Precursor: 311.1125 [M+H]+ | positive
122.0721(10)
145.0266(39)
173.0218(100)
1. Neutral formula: C14H13F3N4O
2. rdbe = 9
3. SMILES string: c1cc(C(F)(F)F)ccc1C(=O)NCc1nncn1C1CC1
4. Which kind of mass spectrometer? Bruker timsTOF Pro 2
5. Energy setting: 40 eV
6. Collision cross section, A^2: 172.6
